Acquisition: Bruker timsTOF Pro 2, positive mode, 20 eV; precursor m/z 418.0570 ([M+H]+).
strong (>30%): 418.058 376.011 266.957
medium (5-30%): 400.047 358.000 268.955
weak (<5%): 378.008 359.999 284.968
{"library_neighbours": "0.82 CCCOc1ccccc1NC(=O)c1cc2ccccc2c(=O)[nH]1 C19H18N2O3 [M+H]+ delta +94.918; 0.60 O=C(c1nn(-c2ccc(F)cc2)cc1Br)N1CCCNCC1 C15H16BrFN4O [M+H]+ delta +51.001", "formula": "C19H17BrFN3O2", "smiles": "CCCOc1ccccc1NC(=O)c1nn(-c2ccccc2F)cc1Br"}
